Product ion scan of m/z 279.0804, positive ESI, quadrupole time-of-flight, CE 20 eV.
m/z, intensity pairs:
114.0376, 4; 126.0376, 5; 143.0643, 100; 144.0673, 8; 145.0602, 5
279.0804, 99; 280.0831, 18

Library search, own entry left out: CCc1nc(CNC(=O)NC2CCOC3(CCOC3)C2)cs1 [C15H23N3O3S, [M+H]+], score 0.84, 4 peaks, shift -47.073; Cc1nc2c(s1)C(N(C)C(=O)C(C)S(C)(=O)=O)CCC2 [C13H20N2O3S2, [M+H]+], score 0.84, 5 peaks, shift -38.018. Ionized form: [M+H]+. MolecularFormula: C13H14N2O3S. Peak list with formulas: 143.0643 C6H11N2S+, 126.0376 C6H8NS+, 114.0376 C5H8NS+. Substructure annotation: amide; phenol; benzene ring; thiazole. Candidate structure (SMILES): Cc1nc(C)c(CNC(=O)c2c(O)cccc2O)s1. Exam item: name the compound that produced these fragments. N-[(2,4-dimethyl-1,3-thiazol-5-yl)methyl]-2,6-dihydroxybenzamide.
